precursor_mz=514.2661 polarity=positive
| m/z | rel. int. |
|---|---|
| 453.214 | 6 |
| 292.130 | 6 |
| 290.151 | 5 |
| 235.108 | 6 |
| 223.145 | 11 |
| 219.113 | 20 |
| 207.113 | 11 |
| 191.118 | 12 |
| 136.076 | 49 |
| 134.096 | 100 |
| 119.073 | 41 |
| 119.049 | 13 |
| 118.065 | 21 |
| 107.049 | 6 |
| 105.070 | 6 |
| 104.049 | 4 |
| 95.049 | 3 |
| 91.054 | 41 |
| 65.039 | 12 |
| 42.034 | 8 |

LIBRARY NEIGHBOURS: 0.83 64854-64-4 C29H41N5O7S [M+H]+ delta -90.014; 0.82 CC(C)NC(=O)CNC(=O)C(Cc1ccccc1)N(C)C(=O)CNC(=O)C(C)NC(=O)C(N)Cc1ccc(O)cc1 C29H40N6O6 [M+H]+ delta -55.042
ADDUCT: [M+H]+
FORMULA: C26H35N5O6
PRECURSOR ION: C26H36N5O6+
CLASS: Carboxylic acids and derivatives / Amino acids, peptides, and analogues
NAME: DAMGO
SMILES: CC(NC(=O)C(N)Cc1ccc(O)cc1)C(=O)NCC(=O)N(C)C(Cc1ccccc1)C(=O)NCCO
INSTRUMENT: Orbitrap ID-X, MSn scans merged into one pseudo-MS2
COLLISION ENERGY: merged NCE 20/30/40/60
